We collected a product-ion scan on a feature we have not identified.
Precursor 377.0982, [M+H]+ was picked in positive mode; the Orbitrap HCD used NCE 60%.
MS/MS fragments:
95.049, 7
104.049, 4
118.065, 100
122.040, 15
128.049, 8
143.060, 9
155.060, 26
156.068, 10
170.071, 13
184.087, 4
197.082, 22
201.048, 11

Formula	C19H13FN6S
Smiles	Cc1c(-c2nn3c(-c4cccc(F)c4)nnc3s2)cnn1-c1ccccc1
Name	3-(3-fluorophenyl)-6-(5-methyl-1-phenyl-1H-pyrazol-4-yl)[1,2,4]triazolo[3,4-b][1,3,4]thiadiazole
